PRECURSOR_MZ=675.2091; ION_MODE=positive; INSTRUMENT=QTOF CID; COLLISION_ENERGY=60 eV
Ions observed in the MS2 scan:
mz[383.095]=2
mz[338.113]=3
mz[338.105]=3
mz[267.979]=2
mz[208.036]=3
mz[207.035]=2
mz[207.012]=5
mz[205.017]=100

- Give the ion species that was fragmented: [2M+H]+
- Identify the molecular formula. C16H17ClFN3O2
- Suggested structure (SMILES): C1COC(CF)CN(C(=O)c2cnn(-c3ccccc3Cl)c2)C1
- What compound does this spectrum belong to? 4-[1-(2-chlorophenyl)-1H-pyrazole-4-carbonyl]-2-(fluoromethyl)-1,4-oxazepane
